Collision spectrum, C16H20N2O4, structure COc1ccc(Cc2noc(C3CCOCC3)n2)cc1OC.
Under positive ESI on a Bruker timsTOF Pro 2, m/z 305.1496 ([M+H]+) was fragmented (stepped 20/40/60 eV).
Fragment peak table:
85.0649(79) (C5H9O+)
107.0493(43) (C7H7O+)
119.0605(77) (C7H7N2+)
135.0546(66) (C7H7N2O+)
147.0560(214) (C8H7N2O+)
149.0712(33) (C8H9N2O+)
151.0760(143) (C9H11O2+)
153.0105(40)
160.0632(51) (C9H8N2O+)
162.0796(403) (C9H10N2O+)
163.0538(44)
177.0670(48) (C9H9N2O2+)
178.0741(73) (C9H10N2O2+)
193.0980(999) (C10H13N2O2+)
194.0964(168)
305.1502(401) (C16H21N2O4+)
